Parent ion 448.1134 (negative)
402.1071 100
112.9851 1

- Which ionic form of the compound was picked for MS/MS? [M+HCOO]-
- Which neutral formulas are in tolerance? C20H16F3N3O3 (+2.0 ppm), C14H21N5O7S (-2.4 ppm), C13H27FN3O4PS2 (-3.1 ppm), C18H13F4N7 (-4.1 ppm), C23H15F2N3O2 (+4.9 ppm); 84 CHNOPSFCl formulas within 5 ppm
- Formula: C20H16F3N3O3
- What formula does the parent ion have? C21H17F3N3O5-
- Assign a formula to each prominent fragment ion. 402.1071 C20H15F3N3O3-
- Loss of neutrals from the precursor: CH2O2 (formic acid from the adduct) to 402.1071
- Groups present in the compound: amide, lactam, benzene ring, indole, piperazine, trifluoromethyl
- Identify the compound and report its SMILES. O=C1NCCN(C(=O)c2ccc3cc[nH]c3c2)C1c1ccc(OC(F)(F)F)cc1
- Instrument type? Orbitrap ID-X
- CE: 15% (normalized)
